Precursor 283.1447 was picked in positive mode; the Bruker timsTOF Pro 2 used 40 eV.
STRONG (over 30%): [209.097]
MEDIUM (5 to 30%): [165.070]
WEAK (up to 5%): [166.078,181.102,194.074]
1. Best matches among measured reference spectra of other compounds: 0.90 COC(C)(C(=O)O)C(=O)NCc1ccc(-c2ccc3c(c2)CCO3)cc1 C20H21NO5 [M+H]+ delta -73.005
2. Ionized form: [M+H]+
3. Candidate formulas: C17H18N2O2 (+2.1 ppm), C7H16F2N8O2 (+3.5 ppm), C11H20F2N2O4 (-6.0 ppm); 23 CHNOPSFCl formulas within 10 ppm
4. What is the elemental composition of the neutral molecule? C17H18N2O2
5. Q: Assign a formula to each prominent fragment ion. 209.097 C15H13O+, 166.078 C13H10+, 165.070 C13H9+
6. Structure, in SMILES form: CNC(=O)NCc1ccc(-c2ccc3c(c2)CCO3)cc1
